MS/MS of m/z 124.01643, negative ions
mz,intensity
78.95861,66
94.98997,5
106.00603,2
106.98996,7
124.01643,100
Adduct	[M-H]-
Formula	C2H8NO3P
Precursor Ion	C2H7NO3P-
Fragments	106.98996 C2H4O3P-; 94.98997 CH4O3P-; 78.95861 O3P-
Smiles	NCCP(=O)(O)O
Name	(2-Aminoethyl)phosphonic acid
Instrument	Orbitrap ID-X
Collision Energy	NCE 20%
